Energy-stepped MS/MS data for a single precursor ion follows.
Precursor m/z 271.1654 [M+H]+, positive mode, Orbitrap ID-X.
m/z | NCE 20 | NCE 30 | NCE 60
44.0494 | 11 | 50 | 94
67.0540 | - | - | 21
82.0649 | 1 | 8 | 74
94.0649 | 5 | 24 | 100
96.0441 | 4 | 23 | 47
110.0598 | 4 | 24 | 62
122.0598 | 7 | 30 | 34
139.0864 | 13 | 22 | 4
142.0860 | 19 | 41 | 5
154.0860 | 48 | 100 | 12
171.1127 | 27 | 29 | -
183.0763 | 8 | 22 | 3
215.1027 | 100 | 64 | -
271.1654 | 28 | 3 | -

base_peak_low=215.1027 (C9H15N2O4+); base_peak_high=94.0649 (C6H8N+)
Peak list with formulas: 215.1027 C9H15N2O4+; 183.0763 C8H11N2O3+; 171.1127 C8H15N2O2+; 154.0860 C8H12NO2+; 142.0860 C7H12NO2+; 139.0864 C7H11N2O+; 122.0598 C7H8NO+; 110.0598 C6H8NO+. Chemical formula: C13H22N2O4. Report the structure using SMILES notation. COC(=O)C1CNCC12CN(C(=O)OC(C)(C)C)C2.
